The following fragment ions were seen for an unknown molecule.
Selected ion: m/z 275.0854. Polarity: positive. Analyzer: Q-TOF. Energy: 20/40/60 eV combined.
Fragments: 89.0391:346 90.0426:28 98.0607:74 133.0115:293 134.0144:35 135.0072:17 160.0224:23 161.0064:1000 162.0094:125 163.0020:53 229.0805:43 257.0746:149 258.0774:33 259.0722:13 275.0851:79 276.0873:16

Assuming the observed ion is [M+H]+, M is 275.0854 - 1.0073 = 274.0781 Da.
10 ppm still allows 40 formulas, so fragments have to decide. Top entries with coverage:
C6H16ClFN6OS +0.9 ppm, 85%
C8H13F3N2O5 +1.7 ppm, 77%
C14H14N2O2S +1.9 ppm, 89%
C11H12F2N2O4 +5.9 ppm, 74%
C7H11FN8OS +7.5 ppm, 85%
Annotation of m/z 229.0805 as C13H13N2S+ requires C14H14N2O2S; C7H11FN8OS cannot supply it.
Chosen: C14H14N2O2S. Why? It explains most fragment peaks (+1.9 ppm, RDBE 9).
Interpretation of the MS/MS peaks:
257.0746 C14H13N2OS+, loss of water (H2O)
229.0805 C13H13N2S+, loss of CH2O2
161.0064 C9H5OS+, loss of C5H10N2O
133.0115 C8H5S+, loss of C6H10N2O2
98.0607 C5H8NO+, loss of C9H7NOS
Everything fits CN1CCC(NC(=O)c2cc3ccccc3s2)C1=O, a C14H14N2O2S molecule.
